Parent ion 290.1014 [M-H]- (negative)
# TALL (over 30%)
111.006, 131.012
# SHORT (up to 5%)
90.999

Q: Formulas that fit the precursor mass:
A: C13H16F3NO3 (+1.5 ppm), C11H21N3O2S2 (+4.0 ppm), C13H22ClNO2S (+9.3 ppm), C12H22NO3PS (+9.9 ppm); 32 CHNOPSFCl formulas within 10 ppm
Q: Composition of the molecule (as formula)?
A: C13H16F3NO3
Q: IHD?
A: 5
Q: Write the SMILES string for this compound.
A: COCC(C)(CCO)NC(=O)c1cc(F)c(F)cc1F
Q: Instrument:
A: Bruker timsTOF Pro 2
Q: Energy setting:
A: 40 eV
Q: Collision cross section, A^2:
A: 161.4
